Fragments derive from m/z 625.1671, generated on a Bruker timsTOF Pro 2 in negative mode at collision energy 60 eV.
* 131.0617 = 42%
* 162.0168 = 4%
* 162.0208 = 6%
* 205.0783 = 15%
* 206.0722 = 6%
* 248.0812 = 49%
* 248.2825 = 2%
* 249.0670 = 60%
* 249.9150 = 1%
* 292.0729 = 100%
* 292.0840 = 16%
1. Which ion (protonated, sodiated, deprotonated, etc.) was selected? [2M-H]-
2. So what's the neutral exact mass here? 313.0863
3. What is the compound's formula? C16H12FN3O3
4. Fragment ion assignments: 292.0729 C16H10N3O3-, 131.0617 C8H7N2-
5. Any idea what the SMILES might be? O=C(Cc1n[nH]c2ccccc12)Nc1cc(C(=O)O)ccc1F
